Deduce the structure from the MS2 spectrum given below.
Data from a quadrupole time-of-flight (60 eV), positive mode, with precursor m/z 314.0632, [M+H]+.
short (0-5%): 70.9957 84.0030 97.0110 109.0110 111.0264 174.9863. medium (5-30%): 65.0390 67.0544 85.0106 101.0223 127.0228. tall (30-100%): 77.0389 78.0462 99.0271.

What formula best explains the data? C12H15N3O3S2
Which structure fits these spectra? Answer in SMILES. CCc1ccc(S(=O)(=O)NCc2nc(C3CC3)no2)s1
